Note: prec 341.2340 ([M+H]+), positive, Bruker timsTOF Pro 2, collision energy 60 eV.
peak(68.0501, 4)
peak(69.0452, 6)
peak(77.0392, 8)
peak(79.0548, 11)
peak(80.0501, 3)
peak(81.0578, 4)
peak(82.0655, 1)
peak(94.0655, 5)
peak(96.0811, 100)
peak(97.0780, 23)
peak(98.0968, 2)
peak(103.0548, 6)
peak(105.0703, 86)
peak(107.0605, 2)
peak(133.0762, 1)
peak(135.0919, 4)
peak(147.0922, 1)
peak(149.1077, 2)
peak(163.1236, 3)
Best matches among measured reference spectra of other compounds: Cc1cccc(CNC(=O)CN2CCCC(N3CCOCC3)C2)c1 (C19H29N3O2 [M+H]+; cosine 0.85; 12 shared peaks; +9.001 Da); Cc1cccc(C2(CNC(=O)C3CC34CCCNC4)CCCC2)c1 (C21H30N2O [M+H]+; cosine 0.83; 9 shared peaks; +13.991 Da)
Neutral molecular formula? C20H28N4O
Fingerprint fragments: 77.0392 = phenyl
Enter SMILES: C1CCN(CC(=O)NCc2ccc(C)cc2)C(c2nccn2CC)C1
